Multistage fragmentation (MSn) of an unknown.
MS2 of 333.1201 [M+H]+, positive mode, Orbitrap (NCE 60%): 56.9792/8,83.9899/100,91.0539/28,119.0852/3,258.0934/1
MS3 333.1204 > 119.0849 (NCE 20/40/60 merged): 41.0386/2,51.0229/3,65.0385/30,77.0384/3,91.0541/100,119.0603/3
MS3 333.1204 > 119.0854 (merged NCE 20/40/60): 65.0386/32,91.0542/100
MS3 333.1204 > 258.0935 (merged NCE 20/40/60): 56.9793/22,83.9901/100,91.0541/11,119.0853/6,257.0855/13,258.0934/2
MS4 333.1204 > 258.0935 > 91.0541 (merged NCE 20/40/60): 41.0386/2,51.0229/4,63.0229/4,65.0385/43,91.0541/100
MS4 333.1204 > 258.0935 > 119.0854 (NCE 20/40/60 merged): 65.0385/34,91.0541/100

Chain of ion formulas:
C16H21N4S2+ -(C7H10N4S2)-> C9H11+
C16H21N4S2+ -(C7H10N4S2)-> C9H11+
C16H21N4S2+ -(C3H7S)-> C13H14N4S+ -(C6H7N4S)-> C7H7+
C16H21N4S2+ -(C3H7S)-> C13H14N4S+ -(C4H3N4S)-> C9H11+
Formula	C16H20N4S2
Smiles	CCCSCc1nnc2sc(C(CC)c3ccccc3)nn12
